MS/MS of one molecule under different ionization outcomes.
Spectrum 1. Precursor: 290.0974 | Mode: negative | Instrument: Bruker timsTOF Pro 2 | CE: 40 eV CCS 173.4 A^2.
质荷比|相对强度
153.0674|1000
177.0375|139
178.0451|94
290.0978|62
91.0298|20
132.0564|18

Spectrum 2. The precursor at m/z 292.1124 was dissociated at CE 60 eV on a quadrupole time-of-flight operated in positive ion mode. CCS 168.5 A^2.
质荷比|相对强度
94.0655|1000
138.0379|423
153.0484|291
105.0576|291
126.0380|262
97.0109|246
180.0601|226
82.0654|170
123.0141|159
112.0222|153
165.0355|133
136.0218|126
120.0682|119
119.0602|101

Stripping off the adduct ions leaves 291.1047 from 290.0974 as [M-H]-; 291.1051 from 292.1124 as [M+H]+.
1. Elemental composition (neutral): C14H17N3O2S
2. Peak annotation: from the [M-H]- precursor, 178.0451 C8H8N3S-
3. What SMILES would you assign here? Cn1cccc1-c1csc(NC(=O)C2CCOCC2)n1
